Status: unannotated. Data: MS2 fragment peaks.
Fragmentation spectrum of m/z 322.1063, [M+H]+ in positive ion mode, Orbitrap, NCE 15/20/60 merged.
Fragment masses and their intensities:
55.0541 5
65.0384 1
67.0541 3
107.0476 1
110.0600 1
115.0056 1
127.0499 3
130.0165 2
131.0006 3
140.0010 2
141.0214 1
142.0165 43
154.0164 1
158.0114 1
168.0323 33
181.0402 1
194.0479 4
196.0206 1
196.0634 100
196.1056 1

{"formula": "C14H16ClN5O2", "smiles": "COc1cnc(OC2CCN(c3ncc(Cl)cn3)CC2)nc1", "name": "5-chloro-2-{4-[(5-methoxypyrimidin-2-yl)oxy]piperidin-1-yl}pyrimidine"}
